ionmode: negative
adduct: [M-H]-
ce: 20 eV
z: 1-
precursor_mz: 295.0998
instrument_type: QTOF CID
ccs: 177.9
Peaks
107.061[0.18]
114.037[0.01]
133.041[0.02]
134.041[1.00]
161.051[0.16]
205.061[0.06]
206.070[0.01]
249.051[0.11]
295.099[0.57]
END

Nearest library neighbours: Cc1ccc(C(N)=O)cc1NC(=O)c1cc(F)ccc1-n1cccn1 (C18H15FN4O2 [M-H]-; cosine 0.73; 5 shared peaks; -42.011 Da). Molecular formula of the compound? C16H13FN4O. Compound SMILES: c1ccc(NC(=O)c2cc(F)ccc2-n2cccn2)c(C)n1.
